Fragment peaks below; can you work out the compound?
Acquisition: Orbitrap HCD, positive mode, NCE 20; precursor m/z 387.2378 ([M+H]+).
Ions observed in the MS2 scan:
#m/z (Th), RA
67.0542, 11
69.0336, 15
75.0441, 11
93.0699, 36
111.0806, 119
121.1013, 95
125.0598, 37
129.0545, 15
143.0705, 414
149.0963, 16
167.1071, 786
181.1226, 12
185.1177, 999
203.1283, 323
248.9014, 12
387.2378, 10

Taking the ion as [M+H]+, the neutral mass is 387.2378 - 1.0073 = 386.2305 Da.
A 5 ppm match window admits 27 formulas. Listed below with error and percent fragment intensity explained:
C20H34O7 +0.2 ppm, 100%
C11H28F2N10O3 -2.2 ppm, 55%
C21H30N4O3 -3.3 ppm, 88%
C21H35FO3S +3.7 ppm, 88%
Selected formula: C20H34O7 (error +0.2 ppm, RDBE 4).
Reading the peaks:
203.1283 C10H19O4+, loss of C10H16O3
185.1177 C10H17O3+, loss of C10H18O4
167.1071 C10H15O2+, loss of C10H20O5
143.0705 C7H11O3+, loss of C13H24O4
125.0598 C7H9O2+, loss of C13H26O5
121.1013 C9H13+, loss of C11H22O7
111.0806 C7H11O+, loss of C13H24O6
93.0699 C7H9+, loss of C13H26O7
Solution: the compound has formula C20H34O7 and SMILES CC(O)CC1CCC(C(C)C(=O)OC(C)CC2CCC(C(C)C(=O)O)O2)O1.
